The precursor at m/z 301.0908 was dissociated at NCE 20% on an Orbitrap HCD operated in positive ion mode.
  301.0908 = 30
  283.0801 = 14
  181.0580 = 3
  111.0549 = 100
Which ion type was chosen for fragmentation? [M+H]+
What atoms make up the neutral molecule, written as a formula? C12H11F3N4O2
In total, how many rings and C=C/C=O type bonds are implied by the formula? 8
Annotated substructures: amide; pyridine; pyrazole; trifluoromethyl
Report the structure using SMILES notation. O=C(Cc1ccn(CC(F)(F)F)n1)Nc1ncccc1O
